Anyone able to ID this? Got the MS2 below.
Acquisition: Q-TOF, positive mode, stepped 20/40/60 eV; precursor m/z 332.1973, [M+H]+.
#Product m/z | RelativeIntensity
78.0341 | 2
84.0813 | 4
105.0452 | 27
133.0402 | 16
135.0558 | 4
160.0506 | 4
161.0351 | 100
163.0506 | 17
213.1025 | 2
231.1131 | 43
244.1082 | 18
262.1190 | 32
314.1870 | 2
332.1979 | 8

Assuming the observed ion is [M+H]+, M is 332.1973 - 1.0073 = 331.1900 Da.
Tolerance 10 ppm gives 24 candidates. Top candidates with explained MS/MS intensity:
C11H25N9OS -0.8 ppm, 63%
C18H25N3O3 +1.3 ppm, 100%
C15H29ClF3NO +3.2 ppm, 72%
C13H26ClN7O +3.9 ppm, 80%
C12H26N7O2P +4.4 ppm, 50%
C18H25N3O3 explains the most fragment signal, so it is taken as the formula (+1.3 ppm, 8 rings plus double bonds).
Can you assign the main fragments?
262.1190 C13H16N3O3+, loss of C5H10
244.1082 C13H14N3O2+, loss of C5H12O
231.1131 C13H15N2O2+, loss of C5H11NO
161.0351 C8H5N2O2+, loss of C10H21NO
105.0452 C6H5N2+, loss of C12H21NO3
Fragment-to-structure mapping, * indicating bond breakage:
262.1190 *n1c(=O)[nH]c2cccc(C(=O)NCC3CC(O)C3)c21
244.1082 *NC(=O)c1cccc2[nH]c(=O)n(CC(C)(C)C)c12
231.1131 *C(=O)c1cccc2[nH]c(=O)n(CC(C)(C)C)c12
161.0351 *C(=O)c1cccc2[nH]c(=O)n(*)c12
Identified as c1ccc(C(=O)NCC2CC(O)C2)c2c1[nH]c(=O)n2CC(C)(C)C (molecular formula C18H25N3O3).
